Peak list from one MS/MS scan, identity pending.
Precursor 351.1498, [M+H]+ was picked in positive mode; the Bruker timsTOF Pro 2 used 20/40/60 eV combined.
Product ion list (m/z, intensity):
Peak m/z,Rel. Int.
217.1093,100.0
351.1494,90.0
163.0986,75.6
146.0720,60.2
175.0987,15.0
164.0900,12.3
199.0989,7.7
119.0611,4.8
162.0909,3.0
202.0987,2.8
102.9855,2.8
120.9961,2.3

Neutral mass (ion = [M+H]+): 351.1498 - 1.0073 = 350.1425 Da.
Elemental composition C16H22N4O3S (+3.6 ppm, RDBE 8), picked from 68 formulas within 10 ppm.
Annotated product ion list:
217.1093 C11H13N4O+, loss of C5H10O2S
199.0989 C11H11N4+, loss of C5H12O3S
175.0987 C9H11N4+, loss of C7H12O3S
163.0986 C8H11N4+, loss of C8H12O3S
146.0720 C8H8N3+, loss of C8H15NO3S
Annotated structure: 3-(cyclopentanesulfonyl)-N-{5,6-dimethyl-7H-pyrrolo[2,3-d]pyrimidin-4-yl}propanamide (C16H22N4O3S), C(CS(=O)(=O)C1CCCC1)C(=O)Nc1ncnc2[nH]c(C)c(C)c12
